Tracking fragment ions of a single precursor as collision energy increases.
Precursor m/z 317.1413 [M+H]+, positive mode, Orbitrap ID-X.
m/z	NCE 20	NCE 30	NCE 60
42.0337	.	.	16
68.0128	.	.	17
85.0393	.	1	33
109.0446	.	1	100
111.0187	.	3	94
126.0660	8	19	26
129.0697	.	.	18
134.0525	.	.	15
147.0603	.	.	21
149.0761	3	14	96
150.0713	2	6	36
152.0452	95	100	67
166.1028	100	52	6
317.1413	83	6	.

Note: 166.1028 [C10H13FN+] is the top peak at low CE, replaced by 109.0446 [C7H6F+] once the energy is high.
- Assign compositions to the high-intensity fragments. 166.1028 C10H13FN+, 152.0452 C6H6N3O2+, 150.0713 C9H9FN+, 149.0761 C10H10F+, 147.0603 C10H8F+, 134.0525 C9H7F+, 129.0697 C10H9+, 126.0660 C5H8N3O+
- From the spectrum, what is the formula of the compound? C16H17FN4O2
- Assigned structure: COc1cc(NC(=O)N2CCc3cccc(F)c3C2C)ncn1
